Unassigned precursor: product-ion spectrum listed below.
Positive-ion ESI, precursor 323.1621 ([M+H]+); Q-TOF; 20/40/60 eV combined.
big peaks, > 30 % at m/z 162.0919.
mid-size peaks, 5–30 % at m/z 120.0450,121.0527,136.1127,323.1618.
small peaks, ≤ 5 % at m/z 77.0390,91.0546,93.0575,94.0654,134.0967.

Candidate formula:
C17H18N6O
Name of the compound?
1-cyclopropyl-2,5-dimethyl-N-[1-(pyrimidin-2-yl)-1H-pyrazol-4-yl]-1H-pyrrole-3-carboxamide
SMILES:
Cc1cc(C(=O)Nc2cnn(-c3ncccn3)c2)c(C)n1C1CC1
